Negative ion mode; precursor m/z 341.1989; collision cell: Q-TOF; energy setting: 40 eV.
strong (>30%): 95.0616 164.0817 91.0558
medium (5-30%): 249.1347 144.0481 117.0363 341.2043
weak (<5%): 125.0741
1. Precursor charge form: [M-H]-
2. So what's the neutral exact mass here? 342.2056
3. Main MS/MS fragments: 144.0481 C9H6NO-; 95.0616 C5H7N2-; 91.0558 C7H7-
4. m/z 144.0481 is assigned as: C9H6NO-
5. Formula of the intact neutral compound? C19H26N4O2
6. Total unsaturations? 9
7. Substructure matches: amide; tertiary amine; benzene ring; morpholine; pyrazole
8. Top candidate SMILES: Cc1cc(C(=O)NC(Cc2ccccc2)CN2CCOCC2)n(C)n1
